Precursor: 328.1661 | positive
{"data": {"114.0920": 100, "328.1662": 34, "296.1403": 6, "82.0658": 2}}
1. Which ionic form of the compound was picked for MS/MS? [M+H]+
2. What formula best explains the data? C18H21N3O3
3. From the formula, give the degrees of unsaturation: 10
4. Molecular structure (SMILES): COC1CCN(Cc2nc(C(=O)N3Cc4ccccc4C3)co2)C1
5. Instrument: Bruker timsTOF Pro 2
6. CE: 20 eV
7. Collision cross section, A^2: 182.2
